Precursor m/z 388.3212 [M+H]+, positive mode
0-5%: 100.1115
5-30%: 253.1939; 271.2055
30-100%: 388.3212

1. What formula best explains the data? C25H41NO2
2. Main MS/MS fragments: 271.2055 C19H27O+, 253.1939 C19H25+, 100.1115 C6H14N+
3. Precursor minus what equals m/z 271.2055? C6H15NO
4. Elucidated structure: CCN(CC)CCOC1CCC2(C)C(=CCC3C4CCC(=O)C4(C)CCC32)C1
5. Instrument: Orbitrap ID-X
6. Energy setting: NCE 20%
